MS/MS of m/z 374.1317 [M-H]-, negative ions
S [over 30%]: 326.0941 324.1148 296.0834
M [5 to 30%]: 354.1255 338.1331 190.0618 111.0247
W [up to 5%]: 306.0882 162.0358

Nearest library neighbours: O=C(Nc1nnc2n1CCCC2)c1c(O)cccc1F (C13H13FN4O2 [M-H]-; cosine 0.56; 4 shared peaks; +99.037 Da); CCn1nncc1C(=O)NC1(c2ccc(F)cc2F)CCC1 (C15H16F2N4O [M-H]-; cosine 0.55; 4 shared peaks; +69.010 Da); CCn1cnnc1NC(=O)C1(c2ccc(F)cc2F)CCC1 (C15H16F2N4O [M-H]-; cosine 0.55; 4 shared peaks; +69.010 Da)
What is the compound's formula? C19H19F2N3O3
Q: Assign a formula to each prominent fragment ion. 354.1255 C19H17FN3O3-, 326.0941 C17H13FN3O3-, 324.1148 C18H15FN3O2-
Can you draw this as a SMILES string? O=C(NCc1nc2c(c(=O)[nH]1)COCC2)C1(c2c(F)cccc2F)CCC1
MS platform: Orbitrap ID-X
CE: NCE 30%
